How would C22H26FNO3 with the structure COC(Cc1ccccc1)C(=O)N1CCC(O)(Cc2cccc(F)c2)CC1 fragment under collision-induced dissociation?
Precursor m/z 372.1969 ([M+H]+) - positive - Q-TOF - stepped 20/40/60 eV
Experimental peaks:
strong (>30%): 372.1987 [C22H27FNO3+] 354.1866 [C22H25FNO2+] 175.0920 [C12H12F+] 135.0807 [C9H11O+] 103.0549
medium (5-30%): 236.1113 [C13H15FNO2+] 218.0978 [C13H13FNO+] 161.0769 [C11H10F+] 149.0781 [C10H10F+] 146.0524 [C10H7F+] 131.0503 115.0556 109.0468 [C7H6F+] 105.0687 [C8H9+] 77.0398
CCS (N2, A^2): 268.6
